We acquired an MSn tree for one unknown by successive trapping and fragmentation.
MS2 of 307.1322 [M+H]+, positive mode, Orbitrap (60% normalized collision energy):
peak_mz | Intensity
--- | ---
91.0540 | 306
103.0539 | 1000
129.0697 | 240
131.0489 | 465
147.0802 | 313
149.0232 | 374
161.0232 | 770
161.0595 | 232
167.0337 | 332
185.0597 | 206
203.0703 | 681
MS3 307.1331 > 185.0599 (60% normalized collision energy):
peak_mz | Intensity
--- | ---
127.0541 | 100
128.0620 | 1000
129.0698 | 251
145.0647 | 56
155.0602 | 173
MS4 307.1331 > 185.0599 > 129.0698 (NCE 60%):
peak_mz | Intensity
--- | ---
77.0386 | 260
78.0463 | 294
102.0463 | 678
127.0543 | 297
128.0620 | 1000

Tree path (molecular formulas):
C20H19O3+ -(C8H10O)-> C12H9O2+ -(C2O2)-> C10H9+
Provide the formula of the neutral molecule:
C20H18O3
NPClassifier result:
Shikimates and Phenylpropanoids / Flavonoids
Please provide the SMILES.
C1=Cc2c(ccc(C(=O)C=Cc3ccccc3)c2O)OC1(C)C
What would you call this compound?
lonchocarpin
Natural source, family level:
Fabaceae
